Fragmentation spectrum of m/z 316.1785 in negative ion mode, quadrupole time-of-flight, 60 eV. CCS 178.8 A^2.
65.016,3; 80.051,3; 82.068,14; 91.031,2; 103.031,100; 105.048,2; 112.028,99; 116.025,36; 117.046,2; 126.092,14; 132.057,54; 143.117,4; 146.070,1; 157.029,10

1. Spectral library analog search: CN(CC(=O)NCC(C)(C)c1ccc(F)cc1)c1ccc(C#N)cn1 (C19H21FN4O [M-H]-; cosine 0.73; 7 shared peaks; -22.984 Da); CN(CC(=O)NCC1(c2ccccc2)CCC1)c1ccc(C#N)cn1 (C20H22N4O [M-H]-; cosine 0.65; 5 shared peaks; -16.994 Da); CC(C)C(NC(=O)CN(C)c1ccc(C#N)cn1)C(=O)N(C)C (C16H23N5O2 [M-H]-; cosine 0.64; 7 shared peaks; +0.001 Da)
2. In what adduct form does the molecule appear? [M-H]-
3. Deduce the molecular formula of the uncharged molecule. C16H23N5O2
4. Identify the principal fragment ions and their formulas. 132.057 C7H6N3-; 126.092 C7H12NO-; 116.025 C6H2N3-; 103.031 C6H3N2-; 82.068 C5H8N-
5. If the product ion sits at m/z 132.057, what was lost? C9H16N2O2
6. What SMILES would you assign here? CNC(=O)C(CC(C)C)NC(=O)CN(C)c1ccc(C#N)cn1
